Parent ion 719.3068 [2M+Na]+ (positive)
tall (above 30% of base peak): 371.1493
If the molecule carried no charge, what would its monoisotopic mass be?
348.1586
Molecular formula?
C20H20N4O2
Which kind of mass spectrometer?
Bruker timsTOF Pro 2
Collision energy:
stepped 20/40/60 eV
Collision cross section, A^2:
265.8
